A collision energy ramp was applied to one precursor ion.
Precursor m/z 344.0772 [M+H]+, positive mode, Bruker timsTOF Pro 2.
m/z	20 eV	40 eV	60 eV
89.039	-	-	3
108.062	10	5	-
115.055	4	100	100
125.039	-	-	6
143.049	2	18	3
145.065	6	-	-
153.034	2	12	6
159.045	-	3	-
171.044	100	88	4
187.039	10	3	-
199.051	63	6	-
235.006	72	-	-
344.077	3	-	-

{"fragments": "235.006 C11H7O4S+; 171.044 C11H7O2+; 153.034 C11H5O+; 143.049 C10H7O+; 108.062 C4H8F2N+", "formula": "C15H15F2NO4S", "smiles": "CCN(CC(F)F)S(=O)(=O)c1cccc2c(C(=O)O)cccc12"}
